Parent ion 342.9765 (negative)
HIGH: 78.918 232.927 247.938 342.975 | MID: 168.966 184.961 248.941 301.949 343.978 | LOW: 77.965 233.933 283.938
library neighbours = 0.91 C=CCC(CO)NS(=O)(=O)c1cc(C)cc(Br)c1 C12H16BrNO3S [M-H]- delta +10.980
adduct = [M-H]-
neutral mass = 343.9830
formula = C12H13BrN2O3S
fragments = 247.938 C7H7BrNO2S-; 232.927 C7H6BrO2S-; 168.966 C7H6Br-; 78.918 Br-
smiles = Cc1cc(CNS(=O)(=O)c2ccc(Br)cc2C)on1
instrument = Bruker timsTOF Pro 2
collision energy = stepped 20/40/60 eV
ccs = 166.8
